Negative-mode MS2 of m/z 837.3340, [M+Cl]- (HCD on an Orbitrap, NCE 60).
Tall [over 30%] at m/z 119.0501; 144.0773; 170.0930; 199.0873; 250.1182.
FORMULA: C40H50N8O10
SMILES: CC(NC(=O)C(N)Cc1ccc(O)cc1)C(=O)NC(Cc1ccccc1)C(=O)NCC(=O)NC(Cc1ccc(O)cc1)C(=O)N1CCCC1C(=O)NC(CO)C(N)=O
NAME: Dermorphin
REPORTED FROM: Agalychnis callidryas
